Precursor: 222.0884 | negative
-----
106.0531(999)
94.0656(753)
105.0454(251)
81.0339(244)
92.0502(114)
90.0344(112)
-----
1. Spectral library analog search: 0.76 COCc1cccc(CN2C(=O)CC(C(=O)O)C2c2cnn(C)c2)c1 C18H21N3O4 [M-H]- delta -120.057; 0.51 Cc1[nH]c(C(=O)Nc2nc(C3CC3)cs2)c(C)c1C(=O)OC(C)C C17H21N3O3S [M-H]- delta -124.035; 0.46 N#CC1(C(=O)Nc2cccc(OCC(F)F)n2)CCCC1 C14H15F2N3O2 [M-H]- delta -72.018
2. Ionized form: [M-H]-
3. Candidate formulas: C10H13N3O3 (-0.1 ppm), C8H15F2N3S (+0.9 ppm), C5H14ClN7O (+3.8 ppm)
4. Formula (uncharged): C10H13N3O3
5. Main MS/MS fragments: 106.0531 C6H6N2-; 105.0454 C6H5N2-; 92.0502 C6H6N-; 90.0344 C6H4N-
6. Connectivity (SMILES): CN1C(=O)CC(C(=O)O)C1c1cnn(C)c1
7. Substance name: 1-methyl-2-(1-methyl-1H-pyrazol-4-yl)-5-oxopyrrolidine-3-carboxylic acid
8. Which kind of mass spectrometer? Orbitrap ID-X
9. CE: 60% (normalized)
